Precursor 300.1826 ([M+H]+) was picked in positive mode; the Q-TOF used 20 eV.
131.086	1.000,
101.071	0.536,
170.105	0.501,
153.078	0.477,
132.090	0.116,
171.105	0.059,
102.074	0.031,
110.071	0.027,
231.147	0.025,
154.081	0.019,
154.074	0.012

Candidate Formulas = C16H21N5O (+2.4 ppm), C16H29NS2 (+3.9 ppm), C10H23F2N5O3 (-5.3 ppm), C11H21F4N5 (+6.7 ppm), C13H25N5OS (-8.9 ppm); 16 CHNOPSFCl formulas within 10 ppm
Formula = C16H21N5O
Smiles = O=C(NCCCn1cncn1)NC1CCCc2ccccc21
